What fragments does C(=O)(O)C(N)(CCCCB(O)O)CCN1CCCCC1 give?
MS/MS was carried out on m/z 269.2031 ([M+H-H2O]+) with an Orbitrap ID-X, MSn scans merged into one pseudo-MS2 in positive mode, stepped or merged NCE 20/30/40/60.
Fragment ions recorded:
strong (>30%): 251.1929 98.0964
medium (5-30%): 70.0651 55.0543 42.0339
weak (<5%): 269.2043 138.0722 69.0699 44.0496 41.0387
